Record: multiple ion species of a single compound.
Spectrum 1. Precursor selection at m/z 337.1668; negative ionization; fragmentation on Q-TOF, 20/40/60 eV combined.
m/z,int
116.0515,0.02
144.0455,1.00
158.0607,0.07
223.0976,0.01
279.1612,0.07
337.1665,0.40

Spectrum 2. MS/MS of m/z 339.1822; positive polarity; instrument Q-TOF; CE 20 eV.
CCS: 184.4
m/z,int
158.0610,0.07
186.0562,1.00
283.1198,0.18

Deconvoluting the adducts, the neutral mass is 338.1741 from 337.1668 as [M-H]-; 338.1749 from 339.1822 as [M+H]+.
Chemical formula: C19H22N4O2
Fragment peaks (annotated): from the [M+H]+ precursor, 283.1198 C15H15N4O2+; 186.0562 C11H8NO2+; 158.0610 C10H8NO+
Molecular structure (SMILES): Cc1cc(NC(=O)COc2cccc3cccnc23)n(C(C)(C)C)n1
